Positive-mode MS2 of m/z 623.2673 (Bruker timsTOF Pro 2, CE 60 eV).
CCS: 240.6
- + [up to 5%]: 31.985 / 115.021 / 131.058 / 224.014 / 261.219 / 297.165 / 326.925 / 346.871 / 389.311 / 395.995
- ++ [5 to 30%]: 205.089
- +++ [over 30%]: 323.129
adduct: [2M+Na]+
neutral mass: 300.1398
formula: C13H18F2N4O2
smiles: CC(C)N1CC(NC(=O)c2cc(C(F)F)n(C)n2)CC1=O
